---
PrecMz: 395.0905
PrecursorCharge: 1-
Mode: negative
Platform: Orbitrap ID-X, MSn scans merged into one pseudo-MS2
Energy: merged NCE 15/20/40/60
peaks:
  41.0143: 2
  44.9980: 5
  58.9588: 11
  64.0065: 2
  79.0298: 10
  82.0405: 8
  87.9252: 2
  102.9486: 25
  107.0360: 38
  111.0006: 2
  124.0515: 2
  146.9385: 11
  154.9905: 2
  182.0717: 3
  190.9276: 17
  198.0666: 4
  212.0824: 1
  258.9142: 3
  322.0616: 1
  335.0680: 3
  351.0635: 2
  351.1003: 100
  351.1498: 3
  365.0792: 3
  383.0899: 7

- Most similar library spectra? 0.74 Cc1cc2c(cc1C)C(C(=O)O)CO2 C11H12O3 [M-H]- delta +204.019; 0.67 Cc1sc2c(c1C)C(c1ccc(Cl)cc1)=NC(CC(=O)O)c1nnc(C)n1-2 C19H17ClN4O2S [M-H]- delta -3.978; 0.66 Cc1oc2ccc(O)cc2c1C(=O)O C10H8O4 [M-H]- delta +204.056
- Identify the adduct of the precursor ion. [M-H]-
- What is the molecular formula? C20H17ClN4O3
- Annotate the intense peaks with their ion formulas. 383.0899 C19H16ClN4O3-, 365.0792 C19H14ClN4O2-, 351.1003 C19H16ClN4O-, 198.0666 C11H8N3O-, 82.0405 C3H4N3-, 79.0298 C4H3N2-, 44.9980 CHO2-
- What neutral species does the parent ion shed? CH2O (formaldehyde) to 365.0792; CO2 (carbon dioxide) to 351.1003
- Identify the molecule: I-BET762 carboxylic acid
- Connectivity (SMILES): COc1ccc2c(c1)C(c1ccc(Cl)cc1)=NC(CC(=O)O)c1nnc(C)n1-2
